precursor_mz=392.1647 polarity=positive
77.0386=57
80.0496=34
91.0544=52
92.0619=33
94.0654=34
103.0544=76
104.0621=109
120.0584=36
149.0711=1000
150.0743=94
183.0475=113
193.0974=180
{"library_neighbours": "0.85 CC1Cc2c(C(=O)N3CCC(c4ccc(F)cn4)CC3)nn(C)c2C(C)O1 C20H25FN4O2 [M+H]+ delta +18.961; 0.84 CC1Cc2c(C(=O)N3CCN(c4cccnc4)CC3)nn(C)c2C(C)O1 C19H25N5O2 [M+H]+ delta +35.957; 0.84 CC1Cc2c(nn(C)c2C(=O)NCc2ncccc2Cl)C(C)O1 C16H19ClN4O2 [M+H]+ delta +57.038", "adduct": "[M+H]+", "formula": "C19H25N3O4S", "diagnostic_ions": "91.0544 = benzyl/tropylium, 77.0386 = phenyl", "smiles": "Cc1ccc(CNC(=O)c2nn(C)c3c2CC(C)OC3C)cc1S(C)(=O)=O", "instrument": "Bruker timsTOF Pro 2", "collision_energy": "60 eV", "ccs": "193.3"}
